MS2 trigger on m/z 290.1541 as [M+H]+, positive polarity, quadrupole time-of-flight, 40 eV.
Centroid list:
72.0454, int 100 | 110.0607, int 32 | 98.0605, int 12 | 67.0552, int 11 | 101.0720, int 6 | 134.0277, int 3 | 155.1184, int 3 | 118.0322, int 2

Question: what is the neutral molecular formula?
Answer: C12H23N3O3S
Question: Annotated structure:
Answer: CN(C)C(=O)N1CCC(S(=O)(=O)N2CCCC2)CC1
